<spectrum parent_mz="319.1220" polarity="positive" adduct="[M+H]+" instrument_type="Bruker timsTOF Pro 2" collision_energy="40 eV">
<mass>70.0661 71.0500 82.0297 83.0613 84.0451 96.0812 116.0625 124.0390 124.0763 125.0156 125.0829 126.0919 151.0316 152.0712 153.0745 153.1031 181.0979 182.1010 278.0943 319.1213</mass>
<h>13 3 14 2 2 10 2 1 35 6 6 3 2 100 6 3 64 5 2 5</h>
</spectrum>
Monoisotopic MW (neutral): 318.1135
Can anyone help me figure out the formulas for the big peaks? 181.0979 C9H13N2O2+; 152.0712 C8H10NO2+; 124.0763 C7H10NO+
The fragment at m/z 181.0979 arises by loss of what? C8H7Cl
So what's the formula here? C17H19ClN2O2
Number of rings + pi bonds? 9
Elucidated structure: CCCc1nc(C)c(C(=O)N2CC(c3cccc(Cl)c3)C2)o1
